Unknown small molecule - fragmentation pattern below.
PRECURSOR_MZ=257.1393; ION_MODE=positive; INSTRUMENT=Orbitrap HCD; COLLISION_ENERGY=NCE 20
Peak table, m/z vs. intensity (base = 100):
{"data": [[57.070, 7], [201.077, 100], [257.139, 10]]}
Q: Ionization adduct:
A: [M+H]+
Q: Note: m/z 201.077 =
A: C10H9N4O+
Q: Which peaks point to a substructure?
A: 57.070 = butyl cation
Q: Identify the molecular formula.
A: C14H16N4O
Q: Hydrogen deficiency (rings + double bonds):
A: 9
Q: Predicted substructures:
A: benzene ring; imidazole; pyrazole
Q: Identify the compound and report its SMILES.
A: O=c1[nH]c2cccc(-c3cnn(C(C)(C)C)c3)c2[nH]1
